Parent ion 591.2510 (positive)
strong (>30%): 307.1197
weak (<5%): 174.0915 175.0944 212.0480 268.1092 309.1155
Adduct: [2M+Na]+
Formula: C12H20N4O2S
Smiles: CSc1nn(C)c(NC(=O)CC(C)(C)C)c1C(N)=O
Instrument: Bruker timsTOF Pro 2
Collision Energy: 60 eV
Ccs: 247.4
